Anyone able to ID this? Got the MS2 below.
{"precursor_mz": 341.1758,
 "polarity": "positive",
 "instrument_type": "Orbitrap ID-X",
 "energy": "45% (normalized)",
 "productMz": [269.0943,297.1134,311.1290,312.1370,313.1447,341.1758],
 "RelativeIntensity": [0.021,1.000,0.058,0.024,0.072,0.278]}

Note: [M+H]+ assumed; M = 341.1758 - 1.0073 = 340.1685 Da.
With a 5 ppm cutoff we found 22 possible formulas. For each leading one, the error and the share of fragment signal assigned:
C15H30Cl2N2O2 +0.3 ppm, 100%
C14H21F5N4 -0.3 ppm, 100%
C12H18F2N10 +0.4 ppm, 100%
C22H20N4 -0.8 ppm, 100%
C14H24N6O2S +1.1 ppm, 100%
Rather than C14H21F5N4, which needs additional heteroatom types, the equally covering C22H20N4 is selected (-0.8 ppm, RDBE 15).
Fragment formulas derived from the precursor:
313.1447 C20H17N4+, loss of ethylene (C2H4)
311.1290 C20H15N4+, loss of C2H6
297.1134 C19H13N4+, loss of C3H8
The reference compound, CCN(CC)c1cc(-c2ccccc2)c(C#N)c2nc3ccccc3n12, has the formula C22H20N4.
